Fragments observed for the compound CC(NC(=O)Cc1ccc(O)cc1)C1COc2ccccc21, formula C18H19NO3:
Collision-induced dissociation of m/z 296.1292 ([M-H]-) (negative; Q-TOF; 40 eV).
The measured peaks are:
Dominant, over 30%	119.0498 [C8H7O-] 134.0611 [C8H8NO-]
Intermediate, 5 to 30%	93.0346 [C6H5O-] 296.1299 [C18H18NO3-] 121.0649 [C8H9O-] 106.0429 [C7H6O-] 107.0503 [C7H7O-] 133.0659 [C9H9O-]
Minor, up to 5%	105.0343 [C7H5O-] 117.0345 [C8H5O-] 162.0926 [C10H12NO-] 150.0555 [C8H8NO2-] 77.0404 [C6H5-] 176.0723 [C10H10NO2-] 133.0295 [C8H5O2-]
